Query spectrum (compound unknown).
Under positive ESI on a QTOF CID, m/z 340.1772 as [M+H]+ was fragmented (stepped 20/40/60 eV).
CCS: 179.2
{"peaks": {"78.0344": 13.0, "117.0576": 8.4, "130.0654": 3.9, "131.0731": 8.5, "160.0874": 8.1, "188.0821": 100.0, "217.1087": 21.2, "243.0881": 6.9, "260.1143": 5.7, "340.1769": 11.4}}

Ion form [M+H]+; neutral M computed as 340.1772 - 1.0073 = 339.1699.
Filtering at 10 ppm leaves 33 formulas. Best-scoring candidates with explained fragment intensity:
C9H23FN9O2P +0.8 ppm, 98%
C18H21N5O2 +1.2 ppm, 100%
C15H22FN5O3 -2.2 ppm, 93%
C13H22ClN9 +3.7 ppm, 96%
Tied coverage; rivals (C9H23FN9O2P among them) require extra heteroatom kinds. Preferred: C18H21N5O2, +1.2 ppm, RDBE 11.
Working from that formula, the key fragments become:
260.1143 C12H14N5O2+, loss of C6H8
243.0881 C12H11N4O2+, loss of C6H11N
217.1087 C11H13N4O+, loss of C7H9NO
188.0821 C10H10N3O+, loss of C8H12N2O
160.0874 C9H10N3+, loss of C9H12N2O2
78.0344 C5H4N+, loss of C13H18N4O2
Fragment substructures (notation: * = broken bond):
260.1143 *NC(=O)N1CC(C)(c2nnc(-c3ccccn3)o2)C1
243.0881 *C(=O)N1CC(C)(c2nnc(-c3ccccn3)o2)C1
217.1087 *N1CC(C)(c2nnc(-c3ccccn3)o2)C1
78.0344 *c1ccccn1
Formula C18H21N5O2 - structure C1C=CCCC1NC(=O)N1CC(C)(c2nnc(-c3ccccn3)o2)C1.
